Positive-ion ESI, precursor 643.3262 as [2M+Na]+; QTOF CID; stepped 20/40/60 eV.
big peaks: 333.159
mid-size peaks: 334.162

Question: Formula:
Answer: C19H22N2O2
Question: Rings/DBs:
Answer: 10
